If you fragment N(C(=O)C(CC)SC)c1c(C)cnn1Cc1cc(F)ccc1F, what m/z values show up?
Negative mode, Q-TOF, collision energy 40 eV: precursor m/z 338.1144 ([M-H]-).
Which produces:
202.0785	999
174.0723	260
186.0479	121
187.0550	114
200.0632	99
122.0351	31
175.0708	31
Collision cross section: 174.8
